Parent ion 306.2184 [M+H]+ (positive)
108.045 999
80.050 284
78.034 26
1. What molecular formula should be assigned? C17H27N3O2
2. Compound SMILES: c1cc(C(=O)N2CCN(CC3CC(C)(C)CO3)CC2)n(C)c1
3. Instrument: Bruker timsTOF Pro 2
4. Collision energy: 60 eV
5. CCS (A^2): 181.8
